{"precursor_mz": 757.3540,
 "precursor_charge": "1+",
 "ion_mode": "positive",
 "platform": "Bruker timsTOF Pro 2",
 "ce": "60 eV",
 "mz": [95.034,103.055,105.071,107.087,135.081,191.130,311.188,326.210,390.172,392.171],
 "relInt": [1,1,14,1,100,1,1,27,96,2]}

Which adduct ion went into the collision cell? [2M+Na]+. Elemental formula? C19H29NO4S. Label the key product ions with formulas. 390.172 C19H29NNaO4S+, 135.081 C9H11O+, 105.071 C8H9+. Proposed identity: 2-[(2-methoxy-5-methylphenyl)methanesulfonyl]-N-methyl-N-(2-methylcyclohexyl)acetamide. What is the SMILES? COc1ccc(C)cc1CS(=O)(=O)CC(=O)N(C)C1CCCCC1C.
